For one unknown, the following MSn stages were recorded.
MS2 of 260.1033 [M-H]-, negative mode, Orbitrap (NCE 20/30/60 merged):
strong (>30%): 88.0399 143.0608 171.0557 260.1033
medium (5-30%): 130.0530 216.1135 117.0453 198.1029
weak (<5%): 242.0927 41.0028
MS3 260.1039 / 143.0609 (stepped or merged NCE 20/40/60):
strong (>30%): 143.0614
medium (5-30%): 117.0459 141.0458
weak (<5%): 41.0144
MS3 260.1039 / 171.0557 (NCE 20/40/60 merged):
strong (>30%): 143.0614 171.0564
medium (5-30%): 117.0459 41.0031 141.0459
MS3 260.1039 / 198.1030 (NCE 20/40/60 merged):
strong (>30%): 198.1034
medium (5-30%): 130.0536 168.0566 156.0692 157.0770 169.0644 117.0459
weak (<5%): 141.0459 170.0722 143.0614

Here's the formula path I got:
C13H14N3O3-, minus C4H7NO3 gives C9H7N2-
C13H14N3O3-, minus C3H7NO2 gives C10H7N2O-
C13H14N3O3-, minus CH2O3 gives C12H12N3-
FORMULA	C13H15N3O3
SMILES	CC(NC(=O)CCc1nc2ccccc2[nH]1)C(=O)O
